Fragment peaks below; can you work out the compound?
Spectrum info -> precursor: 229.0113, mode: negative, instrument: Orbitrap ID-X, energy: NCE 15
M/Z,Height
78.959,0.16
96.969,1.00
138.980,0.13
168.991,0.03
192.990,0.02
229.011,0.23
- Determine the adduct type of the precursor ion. [M-H]-
- Deduce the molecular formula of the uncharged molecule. C5H11O8P
- Present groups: aldehyde, alcohol, phosphate
- Give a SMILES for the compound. O=CC(O)C(O)C(O)COP(=O)(O)O
- What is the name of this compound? ribose-5-phosphate
- Taxa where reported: Escherichia coli
